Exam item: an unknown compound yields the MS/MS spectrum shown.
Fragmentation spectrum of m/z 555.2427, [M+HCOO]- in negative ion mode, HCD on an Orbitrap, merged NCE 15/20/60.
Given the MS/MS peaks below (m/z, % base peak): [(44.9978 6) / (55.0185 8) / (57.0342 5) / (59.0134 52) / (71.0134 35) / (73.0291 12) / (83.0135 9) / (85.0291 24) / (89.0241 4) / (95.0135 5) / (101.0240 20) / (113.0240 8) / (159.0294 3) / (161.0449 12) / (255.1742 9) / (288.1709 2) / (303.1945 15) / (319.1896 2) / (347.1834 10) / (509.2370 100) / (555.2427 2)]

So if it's [M+HCOO]-, the molecule itself is 555.2427 - 44.9982 = 510.2445 Da.
Entry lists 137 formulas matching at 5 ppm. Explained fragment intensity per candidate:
C20H34ClF3N8O2 -0.1 ppm, 100%
C23H38N6O3S2 -0.4 ppm, 100%
C27H39FO6S -1.3 ppm, 100%
C23H30N10O4 -1.3 ppm, 100%
C26H38O10 -3.9 ppm, 100%
Candidate C26H38O10 preferred (-3.9 ppm, RDBE 8); candidates such as C23H30N10O4 achieve the same coverage only with more heteroatom kinds.
Fragment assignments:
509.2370 C26H37O10-, loss of formic acid from the adduct (CH2O2)
101.0240 C4H5O3-, loss of C23H34O9
85.0291 C4H5O2-, loss of C23H34O10
71.0134 C3H3O2-, loss of C24H36O10
59.0134 C2H3O2-, loss of C25H36O10; acetate or sugar cross-ring ion
Fragment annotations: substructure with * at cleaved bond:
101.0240 *C(O)C(O)C(*)CO
85.0291 *C1=CCOC1=O
71.0134 *C(O)C(*)CO
Final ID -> C=C1CCC2C(C)(COC3OC(CO)C(O)C(O)C3O)C(O)CCC2(C)C1C(=O)CC1=CCOC1=O | C26H38O10
